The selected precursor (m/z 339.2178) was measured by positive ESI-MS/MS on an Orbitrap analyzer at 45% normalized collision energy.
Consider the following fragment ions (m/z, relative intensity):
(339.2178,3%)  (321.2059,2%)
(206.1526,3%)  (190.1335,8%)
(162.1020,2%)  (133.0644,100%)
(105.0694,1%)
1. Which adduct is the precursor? [M+H]+
2. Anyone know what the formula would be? C20H26N4O
3. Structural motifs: amide, benzene ring, piperidine, pyrimidine
4. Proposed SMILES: CCc1ccc(C(=O)NCc2cc(C)nc(N3CCCCC3)n2)cc1
